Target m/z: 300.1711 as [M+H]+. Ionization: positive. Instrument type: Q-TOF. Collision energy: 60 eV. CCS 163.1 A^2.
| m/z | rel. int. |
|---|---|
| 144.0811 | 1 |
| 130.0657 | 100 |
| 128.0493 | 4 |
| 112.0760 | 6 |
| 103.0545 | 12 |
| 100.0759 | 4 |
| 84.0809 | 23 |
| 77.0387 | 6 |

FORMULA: C17H21N3O2
SMILES: NC(=O)C1CCCN(C(=O)CCc2c[nH]c3ccccc23)C1
